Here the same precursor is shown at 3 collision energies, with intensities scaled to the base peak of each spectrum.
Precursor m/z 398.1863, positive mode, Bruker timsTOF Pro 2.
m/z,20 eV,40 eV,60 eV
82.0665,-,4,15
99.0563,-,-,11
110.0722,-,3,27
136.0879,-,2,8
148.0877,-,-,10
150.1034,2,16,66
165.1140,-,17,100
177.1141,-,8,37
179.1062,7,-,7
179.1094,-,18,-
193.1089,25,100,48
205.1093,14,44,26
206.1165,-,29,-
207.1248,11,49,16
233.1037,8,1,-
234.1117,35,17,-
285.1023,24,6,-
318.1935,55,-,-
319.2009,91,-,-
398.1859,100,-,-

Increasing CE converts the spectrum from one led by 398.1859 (C17H28N5O4S+) to one led by 165.1140 (C8H13N4+).
{"adduct": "[M+H]+", "fragments": "319.2009 C16H25N5O2+, 318.1935 C16H24N5O2+, 285.1023 C11H17N4O3S+, 207.1248 C10H15N4O+, 206.1165 C12H16NO2+, 205.1093 C10H13N4O+, 193.1089 C9H13N4O+, 177.1141 C9H13N4+", "formula": "C17H27N5O4S", "smiles": "Cn1nccc1N1CCCC(N(CC(=O)NCC2CCC2)S(C)(=O)=O)C1=O"}
